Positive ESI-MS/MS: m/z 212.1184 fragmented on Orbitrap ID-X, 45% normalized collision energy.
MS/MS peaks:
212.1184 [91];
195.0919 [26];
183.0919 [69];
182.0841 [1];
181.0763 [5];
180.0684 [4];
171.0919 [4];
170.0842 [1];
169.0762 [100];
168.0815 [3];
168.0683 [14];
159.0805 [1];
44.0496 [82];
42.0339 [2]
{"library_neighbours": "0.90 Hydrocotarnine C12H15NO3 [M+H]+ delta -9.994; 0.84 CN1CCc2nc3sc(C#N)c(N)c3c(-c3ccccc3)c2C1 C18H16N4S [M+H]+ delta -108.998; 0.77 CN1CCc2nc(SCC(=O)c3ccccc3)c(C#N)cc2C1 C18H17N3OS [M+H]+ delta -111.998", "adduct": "[M+H]+", "formula": "C13H13N3", "class": "Organoheterocyclic compounds > Benzazepines", "smiles": "c1cnc2cc3c(cc2n1)C1CNCC3C1", "name": "Varenicline"}
